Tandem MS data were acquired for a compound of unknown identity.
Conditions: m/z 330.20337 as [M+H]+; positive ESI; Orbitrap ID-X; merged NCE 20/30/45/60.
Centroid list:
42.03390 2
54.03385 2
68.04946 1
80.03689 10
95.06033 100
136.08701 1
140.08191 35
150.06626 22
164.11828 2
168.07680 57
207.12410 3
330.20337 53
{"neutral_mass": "329.1964", "precursor_ion": "C16H24N7O+", "fragments": "207.12410 C10H15N4O+, 150.06626 C7H8N3O+, 95.06033 C5H7N2+, 80.03689 C4H4N2+", "formula": "C16H23N7O", "rdbe": "9", "groups": "amide; piperidine", "smiles": "CCn1cnnc1C1CCCN(C(=O)c2cnc(N(C)C)cn2)C1"}
